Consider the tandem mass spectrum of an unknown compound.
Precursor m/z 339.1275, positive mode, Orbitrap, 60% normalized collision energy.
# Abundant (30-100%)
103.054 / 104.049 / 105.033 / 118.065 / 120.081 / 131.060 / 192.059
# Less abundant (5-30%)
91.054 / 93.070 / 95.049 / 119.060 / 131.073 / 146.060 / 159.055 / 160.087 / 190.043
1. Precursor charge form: [M+H]+
2. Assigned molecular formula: C18H18N4OS
3. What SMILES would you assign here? Cc1ccc(NC(=O)CSc2nnc(-c3ccccc3)n2C)cc1
